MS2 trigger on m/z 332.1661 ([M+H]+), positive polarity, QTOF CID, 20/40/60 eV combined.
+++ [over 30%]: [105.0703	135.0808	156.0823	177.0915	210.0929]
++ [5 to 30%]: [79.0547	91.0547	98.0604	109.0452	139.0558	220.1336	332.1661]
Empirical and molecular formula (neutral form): C19H22FNO3. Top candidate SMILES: Cc1ccc(C)c(OCCC(=O)NCCOc2ccccc2F)c1. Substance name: 3-(2,5-dimethylphenoxy)-N-[2-(2-fluorophenoxy)ethyl]propanamide.
